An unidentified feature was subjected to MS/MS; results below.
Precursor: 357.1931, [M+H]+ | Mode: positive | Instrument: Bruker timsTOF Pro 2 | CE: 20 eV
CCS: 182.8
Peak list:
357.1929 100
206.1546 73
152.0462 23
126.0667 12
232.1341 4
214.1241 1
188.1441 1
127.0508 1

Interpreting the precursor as [M+H]+ gives M = 357.1931 - 1.0073, i.e. 356.1858 Da.
Within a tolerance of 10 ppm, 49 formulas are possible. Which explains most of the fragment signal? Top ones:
C16H25FN4O4 -0.4 ppm, 100%
C19H24N4O3 +2.8 ppm, 100%
C13H25N8O2P +5.7 ppm, 100%
C12H21FN10O2 +7.1 ppm, 100%
Candidate C19H24N4O3 preferred (+2.8 ppm, RDBE 10); candidates such as C16H25FN4O4 achieve the same coverage only with more heteroatom kinds.
Main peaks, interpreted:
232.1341 C14H18NO2+, loss of C5H7N3O
206.1546 C13H20NO+, loss of C6H5N3O2
152.0462 C6H6N3O2+, loss of C13H19NO
126.0667 C5H8N3O+, loss of C14H17NO2
Rough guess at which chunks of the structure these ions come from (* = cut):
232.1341 *C(=O)N1CCCC(CO)(Cc2ccccc2)C1
206.1546 *N1CCCC(CO)(Cc2ccccc2)C1
152.0462 *C(=O)Nc1ccnc(OC)n1
126.0667 *Nc1ccnc(OC)n1
Taken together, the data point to COc1nccc(NC(=O)N2CCCC(CO)(Cc3ccccc3)C2)n1 (C19H24N4O3).
